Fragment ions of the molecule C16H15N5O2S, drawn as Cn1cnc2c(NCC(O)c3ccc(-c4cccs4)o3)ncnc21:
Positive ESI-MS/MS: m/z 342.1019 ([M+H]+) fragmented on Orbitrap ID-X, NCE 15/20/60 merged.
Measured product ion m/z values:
FAINT [up to 5%]: 80.0494 [C5H6N+] 97.0106 133.0509 [C6H5N4+] 173.0296 [C10H7NS+] 306.0810 [C16H12N5S+] | MODERATE [5 to 30%]: 147.0263 [C9H7S+] 151.0613 174.0372 [C10H8NS+] 240.0879 [C12H10N5O+] | INTENSE [over 30%]: 110.9899 212.0931 [C11H10N5+] 324.0910 [C16H14N5OS+]
